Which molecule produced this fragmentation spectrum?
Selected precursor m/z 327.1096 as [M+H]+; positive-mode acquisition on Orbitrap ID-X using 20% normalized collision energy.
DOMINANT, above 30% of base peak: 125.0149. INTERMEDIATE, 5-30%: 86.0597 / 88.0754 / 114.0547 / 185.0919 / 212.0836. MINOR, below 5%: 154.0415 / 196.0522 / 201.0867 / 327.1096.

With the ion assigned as [M+H]+, the free molecule has mass 327.1096 - 1.0073 = 326.1023.
formula_candidates=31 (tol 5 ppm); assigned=C15H19ClN2O4; error=-3.1 ppm; rdbe=7
Fragments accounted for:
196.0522 C10H11ClNO+, loss of C5H9NO3
185.0919 C8H13N2O3+, loss of C7H7ClO
125.0149 C7H6Cl+, loss of C8H14N2O4; chlorobenzyl
114.0547 C5H8NO2+, loss of C10H12ClNO2
88.0754 C4H10NO+, loss of C11H10ClNO3
86.0597 C4H8NO+, loss of C11H12ClNO3
Proposed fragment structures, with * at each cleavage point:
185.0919 *C(=O)CCN(*)C(=O)N1CCOCC1
125.0149 *Cc1ccc(Cl)cc1
114.0547 *C(=O)N1CCOCC1
88.0754 *N1CCOCC1
Note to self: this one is C(=O)(N1CCOCC1)N(CCC(=O)O)Cc1ccc(Cl)cc1, C15H19ClN2O4.
